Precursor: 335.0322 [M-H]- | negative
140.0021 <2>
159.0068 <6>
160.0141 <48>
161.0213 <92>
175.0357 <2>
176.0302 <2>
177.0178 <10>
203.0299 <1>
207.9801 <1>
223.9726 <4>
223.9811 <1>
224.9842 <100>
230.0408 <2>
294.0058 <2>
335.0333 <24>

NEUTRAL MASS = 336.0392
FORMULA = C12H11F3N2O4S
PRECURSOR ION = C12H10F3N2O4S-
SMILES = Cc1noc(C)c1NS(=O)(=O)c1cc(O)cc(C(F)(F)F)c1
INSTRUMENT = Bruker timsTOF Pro 2
COLLISION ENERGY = 20/40/60 eV combined
CCS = 168.8
